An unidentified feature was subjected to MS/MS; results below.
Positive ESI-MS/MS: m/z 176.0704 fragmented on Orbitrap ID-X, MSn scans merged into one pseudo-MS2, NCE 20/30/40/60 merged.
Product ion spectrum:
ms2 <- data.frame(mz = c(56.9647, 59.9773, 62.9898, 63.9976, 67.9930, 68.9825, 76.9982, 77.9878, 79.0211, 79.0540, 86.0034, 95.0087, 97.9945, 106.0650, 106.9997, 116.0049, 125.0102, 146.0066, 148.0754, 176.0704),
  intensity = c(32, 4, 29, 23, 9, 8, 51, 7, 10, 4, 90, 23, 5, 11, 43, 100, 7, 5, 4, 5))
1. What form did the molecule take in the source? [M+H-H2O]+
2. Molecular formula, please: C10H11NO3
3. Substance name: 5-acetamido-2-methylbenzoic acid
4. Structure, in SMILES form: CC(=O)Nc1ccc(C)c(C(=O)O)c1
